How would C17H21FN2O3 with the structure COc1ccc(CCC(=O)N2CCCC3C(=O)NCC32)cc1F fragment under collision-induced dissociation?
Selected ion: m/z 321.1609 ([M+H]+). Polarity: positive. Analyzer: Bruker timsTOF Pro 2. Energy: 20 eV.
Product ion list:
139.0558: 19 "C8H8FO+" / 141.1025: 100 "C7H13N2O+" / 321.1612: 73 "C17H22FN2O3+"
CCS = 162.0
